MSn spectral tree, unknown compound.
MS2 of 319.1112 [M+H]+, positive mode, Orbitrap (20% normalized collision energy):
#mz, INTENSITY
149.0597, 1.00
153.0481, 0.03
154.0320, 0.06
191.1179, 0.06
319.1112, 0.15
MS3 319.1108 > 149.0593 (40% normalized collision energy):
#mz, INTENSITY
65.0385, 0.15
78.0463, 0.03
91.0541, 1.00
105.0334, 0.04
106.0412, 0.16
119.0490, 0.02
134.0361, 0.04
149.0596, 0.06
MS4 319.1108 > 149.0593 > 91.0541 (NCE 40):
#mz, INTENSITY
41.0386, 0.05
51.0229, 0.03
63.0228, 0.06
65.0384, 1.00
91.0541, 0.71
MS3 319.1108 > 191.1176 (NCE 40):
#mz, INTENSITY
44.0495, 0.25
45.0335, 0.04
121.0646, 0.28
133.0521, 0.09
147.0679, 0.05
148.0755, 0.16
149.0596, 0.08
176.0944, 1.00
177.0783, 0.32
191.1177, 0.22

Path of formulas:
C16H19N2O3S+ -(C7H10N2OS)-> C9H9O2+ -(C2H2O2)-> C7H7+
C16H19N2O3S+ -(C5H4O2S)-> C11H15N2O+
What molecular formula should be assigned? C16H18N2O3S. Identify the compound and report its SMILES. COc1c(C)cccc1C(=O)NCCNC(=O)c1cccs1.
